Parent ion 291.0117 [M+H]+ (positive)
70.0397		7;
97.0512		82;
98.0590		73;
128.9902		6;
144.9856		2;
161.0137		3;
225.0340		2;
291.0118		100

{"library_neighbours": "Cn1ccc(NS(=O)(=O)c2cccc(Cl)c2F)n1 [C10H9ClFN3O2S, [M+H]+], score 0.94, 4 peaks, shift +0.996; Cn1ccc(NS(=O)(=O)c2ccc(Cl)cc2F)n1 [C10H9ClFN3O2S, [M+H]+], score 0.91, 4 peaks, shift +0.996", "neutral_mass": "290.0041", "candidate_formulas": "C9H8ClFN4O2S (+1.3 ppm), C13H5F2N2O2P (-4.3 ppm), C5H6F4N6S2 (+4.4 ppm); 61 CHNOPSFCl formulas within 10 ppm", "formula": "C9H8ClFN4O2S", "smiles": "Cn1ncnc1NS(=O)(=O)c1ccc(F)cc1Cl", "instrument": "Bruker timsTOF Pro 2", "collision_energy": "stepped 20/40/60 eV", "ccs": "154.2"}
